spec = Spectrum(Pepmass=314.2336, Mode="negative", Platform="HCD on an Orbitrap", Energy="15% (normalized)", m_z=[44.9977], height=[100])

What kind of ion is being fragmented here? [M+HCOO]-. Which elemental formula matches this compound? C16H31NO2. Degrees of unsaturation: 2. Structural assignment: CCCCC1CCC(C(=O)NCC(C)(O)CC)CC1.
